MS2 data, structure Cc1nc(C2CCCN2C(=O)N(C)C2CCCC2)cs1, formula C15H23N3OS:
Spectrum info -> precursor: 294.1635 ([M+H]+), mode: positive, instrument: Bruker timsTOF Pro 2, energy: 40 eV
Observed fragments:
major (30-100%): 111.0266, 152.0534, 195.0594
moderate (5-30%): 69.0703, 77.0388, 94.0653, 118.0657, 126.0921
Collision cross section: 169.2
